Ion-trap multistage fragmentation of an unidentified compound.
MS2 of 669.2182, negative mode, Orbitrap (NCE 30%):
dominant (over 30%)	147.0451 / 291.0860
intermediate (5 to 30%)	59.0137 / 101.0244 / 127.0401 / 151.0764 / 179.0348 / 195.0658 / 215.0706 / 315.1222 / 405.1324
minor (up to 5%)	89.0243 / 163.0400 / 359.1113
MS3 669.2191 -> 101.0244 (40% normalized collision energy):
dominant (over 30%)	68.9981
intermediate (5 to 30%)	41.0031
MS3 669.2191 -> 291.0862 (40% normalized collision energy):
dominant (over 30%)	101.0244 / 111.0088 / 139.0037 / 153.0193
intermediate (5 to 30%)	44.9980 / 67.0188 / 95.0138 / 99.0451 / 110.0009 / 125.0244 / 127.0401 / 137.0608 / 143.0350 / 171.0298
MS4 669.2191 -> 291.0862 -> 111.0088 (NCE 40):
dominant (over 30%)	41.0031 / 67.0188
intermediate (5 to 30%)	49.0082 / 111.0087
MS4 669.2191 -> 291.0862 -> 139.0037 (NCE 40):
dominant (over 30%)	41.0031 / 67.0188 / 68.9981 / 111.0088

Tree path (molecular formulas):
C34H37O14- -(C30H32O11)-> C4H5O3-
C34H37O14- -(C19H22O8)-> C15H15O6- -(C10H12O3)-> C5H3O3-
C34H37O14- -(C19H22O8)-> C15H15O6- -(C9H12O2)-> C6H3O4-
Give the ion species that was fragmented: [M-H]-. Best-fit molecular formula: C34H38O14. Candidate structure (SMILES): COC(=O)C1=COC(OC2OC(CO)C(O)C(O)C2O)C(=CCOC(=O)C=Cc2ccccc2)C1CC(=O)OCCc1ccc(O)cc1.
